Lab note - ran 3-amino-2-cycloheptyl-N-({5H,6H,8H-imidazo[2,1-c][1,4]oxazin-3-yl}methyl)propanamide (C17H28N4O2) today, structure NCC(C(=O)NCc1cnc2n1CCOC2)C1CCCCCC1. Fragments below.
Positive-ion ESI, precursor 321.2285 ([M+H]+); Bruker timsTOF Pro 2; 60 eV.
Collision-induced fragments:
strong (>30%): 109.077 137.071
medium (5-30%): 80.051 81.046 82.067 95.062 107.061 125.072 154.098
weak (<5%): 92.050 152.083 208.110
CCS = 182.3
